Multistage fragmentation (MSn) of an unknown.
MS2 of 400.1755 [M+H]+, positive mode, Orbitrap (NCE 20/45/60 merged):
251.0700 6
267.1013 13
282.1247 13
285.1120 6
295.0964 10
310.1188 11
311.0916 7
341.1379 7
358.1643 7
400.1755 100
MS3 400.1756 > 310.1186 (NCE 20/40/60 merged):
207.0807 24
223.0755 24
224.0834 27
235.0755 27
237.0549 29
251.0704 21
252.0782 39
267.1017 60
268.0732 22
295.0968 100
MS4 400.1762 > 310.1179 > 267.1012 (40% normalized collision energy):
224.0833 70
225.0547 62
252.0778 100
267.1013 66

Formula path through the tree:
C22H26NO6+ -(C3H8NO2)-> C19H18O4+ -(C2H3O)-> C17H15O3+
- Molecular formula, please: C22H25NO6
- What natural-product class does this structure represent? Alkaloids; Tyrosine alkaloids; Phenethylisoquinoline alkaloids
- SMILES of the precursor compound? COc1cc2c(c(OC)c1OC)-c1ccc(OC)c(=O)cc1C(NC(C)=O)CC2
- Compound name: colchicine
- Give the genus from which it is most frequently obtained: Colchicum
